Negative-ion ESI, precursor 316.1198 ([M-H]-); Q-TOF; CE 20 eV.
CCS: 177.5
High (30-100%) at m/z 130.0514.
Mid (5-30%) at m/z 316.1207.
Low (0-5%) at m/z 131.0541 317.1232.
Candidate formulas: C10H19N7O3S (+0.2 ppm), C17H19NO5 (+2.4 ppm), C10H19F4N5S (-8.4 ppm), C12H17F2N5O3 (-9.0 ppm); 41 CHNOPSFCl formulas within 10 ppm
Molecular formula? C17H19NO5
Note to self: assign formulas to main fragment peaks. 130.0514 C5H8NO3-
Q: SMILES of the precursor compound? C1C(C(=O)O)OCCN1C(=O)Cc1coc2cc(C)c(C)cc12
